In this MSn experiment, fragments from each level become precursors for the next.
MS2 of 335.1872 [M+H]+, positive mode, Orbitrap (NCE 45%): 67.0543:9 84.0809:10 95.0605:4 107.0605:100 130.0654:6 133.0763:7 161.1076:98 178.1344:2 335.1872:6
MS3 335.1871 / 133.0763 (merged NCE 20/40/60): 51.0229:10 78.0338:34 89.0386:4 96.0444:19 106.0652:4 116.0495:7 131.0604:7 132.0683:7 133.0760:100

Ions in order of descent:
C20H23N4O+, minus C12H14N2O gives C8H9N2+
FORMULA: C20H22N4O
SMILES: N#Cc1ccc(CCC(=O)NCC2CCCN2c2ccccn2)cc1
